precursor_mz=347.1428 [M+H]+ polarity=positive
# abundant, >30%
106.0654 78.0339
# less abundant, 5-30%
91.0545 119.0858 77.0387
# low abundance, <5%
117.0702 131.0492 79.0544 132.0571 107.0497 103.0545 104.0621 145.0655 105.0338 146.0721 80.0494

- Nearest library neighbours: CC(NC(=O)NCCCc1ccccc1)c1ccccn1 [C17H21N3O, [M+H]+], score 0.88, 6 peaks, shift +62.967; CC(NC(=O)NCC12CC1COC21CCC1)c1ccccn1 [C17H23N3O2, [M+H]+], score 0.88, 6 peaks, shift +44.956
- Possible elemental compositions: C18H22N2O3S (+1.2 ppm), C21H18F4 (+3.1 ppm), C15H20F2N2O5 (+4.3 ppm), C15H26N2O3S2 (-8.6 ppm); 78 CHNOPSFCl formulas within 10 ppm
- What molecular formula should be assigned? C18H22N2O3S
- Propose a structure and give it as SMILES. CC(c1ccccn1)N(C)S(=O)(=O)c1cccc2c1OC(C)(C)C2
- Instrument: Bruker timsTOF Pro 2
- Which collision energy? 60 eV
- CCS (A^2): 176.9
